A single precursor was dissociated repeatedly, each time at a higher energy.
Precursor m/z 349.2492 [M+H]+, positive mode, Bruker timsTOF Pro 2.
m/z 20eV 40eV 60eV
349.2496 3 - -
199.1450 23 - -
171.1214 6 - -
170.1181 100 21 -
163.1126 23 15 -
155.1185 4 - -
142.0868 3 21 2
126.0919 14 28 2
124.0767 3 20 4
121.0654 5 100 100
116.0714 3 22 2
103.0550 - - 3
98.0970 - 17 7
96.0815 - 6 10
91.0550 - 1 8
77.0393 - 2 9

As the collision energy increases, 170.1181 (C9H16NO2+) gives way to 121.0654 (C8H9O+) as the dominant ion.
Major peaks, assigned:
199.1450 C10H19N2O2+, 170.1181 C9H16NO2+, 163.1126 C11H15O+, 142.0868 C7H12NO2+, 126.0919 C7H12NO+, 124.0767 C7H10NO+, 121.0654 C8H9O+, 98.0970 C6H12N+
Proposed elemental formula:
C20H32N2O3
Propose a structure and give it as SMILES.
CCCOc1ccc(CNC(=O)N2CCCC(COCC)C2)c(C)c1
